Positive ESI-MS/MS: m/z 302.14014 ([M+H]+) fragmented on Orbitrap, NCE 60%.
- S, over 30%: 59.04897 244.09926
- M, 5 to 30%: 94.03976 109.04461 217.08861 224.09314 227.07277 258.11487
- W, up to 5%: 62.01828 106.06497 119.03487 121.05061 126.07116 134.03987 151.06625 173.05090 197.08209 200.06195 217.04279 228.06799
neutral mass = 301.1339
precursor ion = C15H17FN5O+
fragments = 244.09926 C12H11FN5+, 224.09314 C12H10N5+, 59.04897 C3H7O+
diagnostic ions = 109.04461 = fluorobenzyl
formula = C15H16FN5O
rdbe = 10
groups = methoxy, aniline nitrogen, benzene ring, imidazole, pyrimidine, aryl fluoride
smiles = Fc1ccc(C)c(Nc2ncnc3c2ncn3CCOC)c1
